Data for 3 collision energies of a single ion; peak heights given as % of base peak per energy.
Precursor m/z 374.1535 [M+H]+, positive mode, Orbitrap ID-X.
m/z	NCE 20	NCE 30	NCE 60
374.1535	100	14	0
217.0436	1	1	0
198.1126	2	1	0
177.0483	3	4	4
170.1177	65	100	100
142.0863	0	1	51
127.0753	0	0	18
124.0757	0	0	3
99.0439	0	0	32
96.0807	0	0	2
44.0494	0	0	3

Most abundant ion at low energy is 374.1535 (C19H24N3O3S+); at high energy it is 170.1177 (C9H16NO2+).
1. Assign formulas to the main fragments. 170.1177 C9H16NO2+, 142.0863 C7H12NO2+, 127.0753 C7H11O2+, 99.0439 C5H7O2+
2. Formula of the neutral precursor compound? C19H23N3O3S
3. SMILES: CCOC(=O)C1CCCN(CC(=O)Nc2nc(-c3ccccc3)cs2)C1
